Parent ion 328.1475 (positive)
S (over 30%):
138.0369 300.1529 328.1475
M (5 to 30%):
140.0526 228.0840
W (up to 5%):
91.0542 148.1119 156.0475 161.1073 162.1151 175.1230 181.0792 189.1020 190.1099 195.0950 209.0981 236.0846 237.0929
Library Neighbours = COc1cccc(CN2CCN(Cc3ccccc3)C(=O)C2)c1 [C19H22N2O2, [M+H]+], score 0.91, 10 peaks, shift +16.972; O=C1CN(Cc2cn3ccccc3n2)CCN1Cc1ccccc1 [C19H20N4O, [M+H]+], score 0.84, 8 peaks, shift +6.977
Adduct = [M+H]+
Neutral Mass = 327.1405
Formula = C18H21N3OS
Diagnostic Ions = 91.0542 = benzyl/tropylium
Groups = lactam; tertiary amine; benzene ring; piperazine; thiazole
Smiles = O=C1CN(Cc2csc(C3CC3)n2)CCN1Cc1ccccc1
Instrument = Orbitrap ID-X
Collision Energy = 20% (normalized)
